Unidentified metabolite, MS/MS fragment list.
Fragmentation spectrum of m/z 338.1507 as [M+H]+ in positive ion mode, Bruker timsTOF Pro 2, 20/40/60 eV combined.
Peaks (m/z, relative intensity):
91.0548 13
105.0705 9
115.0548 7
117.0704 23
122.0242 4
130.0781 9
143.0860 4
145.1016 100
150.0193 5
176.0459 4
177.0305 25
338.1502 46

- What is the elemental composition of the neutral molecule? C19H19N3O3
- Predicted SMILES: Cc1oc2nc[nH]c(=O)c2c1C(=O)NCC1CCCc2ccccc21
